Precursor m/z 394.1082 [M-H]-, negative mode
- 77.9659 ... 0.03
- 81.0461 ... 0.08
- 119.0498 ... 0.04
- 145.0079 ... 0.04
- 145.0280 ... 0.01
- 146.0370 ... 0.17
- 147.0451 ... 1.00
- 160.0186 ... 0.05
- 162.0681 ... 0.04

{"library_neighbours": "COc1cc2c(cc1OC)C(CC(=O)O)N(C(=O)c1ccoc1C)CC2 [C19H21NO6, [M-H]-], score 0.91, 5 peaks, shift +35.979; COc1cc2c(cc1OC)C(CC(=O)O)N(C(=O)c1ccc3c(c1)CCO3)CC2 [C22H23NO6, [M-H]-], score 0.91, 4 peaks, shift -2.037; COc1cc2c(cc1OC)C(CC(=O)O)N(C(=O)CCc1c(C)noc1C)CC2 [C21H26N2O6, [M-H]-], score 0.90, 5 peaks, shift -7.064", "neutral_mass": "395.1151", "formula": "C17H21N3O6S", "fragments": "160.0186 C4H6N3O2S-; 147.0451 C9H7O2-; 81.0461 C4H5N2-", "smiles": "COc1cc2c(cc1OC)C(CC(=O)O)N(S(=O)(=O)c1ccnn1C)CC2", "name": "2-{6,7-dimethoxy-2-[(1-methyl-1H-pyrazol-5-yl)sulfonyl]-1,2,3,4-tetrahydroisoquinolin-1-yl}acetic acid", "instrument": "Bruker timsTOF Pro 2", "collision_energy": "60 eV", "ccs": "191.9"}
